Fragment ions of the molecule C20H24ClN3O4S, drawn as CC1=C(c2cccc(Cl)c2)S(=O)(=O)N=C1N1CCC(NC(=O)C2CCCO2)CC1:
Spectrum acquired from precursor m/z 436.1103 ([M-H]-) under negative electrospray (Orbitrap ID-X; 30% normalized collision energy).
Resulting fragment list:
low abundance: 240.9960	254.9991 [C10H8ClN2O2S-]	301.0977
less abundant: 84.0449 [C4H6NO-]	140.0709 [C7H10NO2-]	176.0263	195.1129 [C10H15N2O2-]	257.0840 [C15H14ClN2-]	321.0458 [C15H14ClN2O2S-]	372.1476 [C20H23ClN3O2-]	436.1099 [C20H23ClN3O4S-]
abundant: 114.0553 [C5H8NO2-]
